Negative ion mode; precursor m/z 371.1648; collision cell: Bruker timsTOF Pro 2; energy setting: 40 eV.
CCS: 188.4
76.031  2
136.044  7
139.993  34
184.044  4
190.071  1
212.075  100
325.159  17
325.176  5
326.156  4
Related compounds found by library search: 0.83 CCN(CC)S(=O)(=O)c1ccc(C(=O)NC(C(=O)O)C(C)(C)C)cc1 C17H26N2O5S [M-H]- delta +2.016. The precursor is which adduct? [M+HCOO]-. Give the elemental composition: C16H26N2O3S. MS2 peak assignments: 325.159 C16H25N2O3S-; 212.075 C10H14NO2S-; 139.993 C6H4O2S-. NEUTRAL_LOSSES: CH2O2 (formic acid from the adduct) to 325.159. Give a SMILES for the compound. CCN(CC)S(=O)(=O)c1ccc(C(=O)NC(C)(C)CC)cc1.
